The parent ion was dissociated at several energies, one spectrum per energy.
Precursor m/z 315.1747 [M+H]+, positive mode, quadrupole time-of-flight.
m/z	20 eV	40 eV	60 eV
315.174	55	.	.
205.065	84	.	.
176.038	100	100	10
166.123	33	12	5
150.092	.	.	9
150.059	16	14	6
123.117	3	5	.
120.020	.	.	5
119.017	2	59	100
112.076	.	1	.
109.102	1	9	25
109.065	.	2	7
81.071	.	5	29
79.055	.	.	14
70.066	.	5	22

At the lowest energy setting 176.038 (C6H10NO3S+) is the base peak; at the highest, 119.017 (C4H7O2S+) is.
fragments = 176.038 C6H10NO3S+, 166.123 C10H16NO+, 150.059 C5H12NO2S+, 119.017 C4H7O2S+, 109.102 C8H13+, 81.071 C6H9+, 79.055 C6H7+, 70.066 C4H8N+
formula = C15H26N2O3S
smiles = C1CC(N(C)C(=O)NCC(C)(C)C2=CCCC2)CS1(=O)=O
name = 1-[2-(cyclopent-1-en-1-yl)-2-methylpropyl]-3-(1,1-dioxo-1lambda6-thiolan-3-yl)-3-methylurea
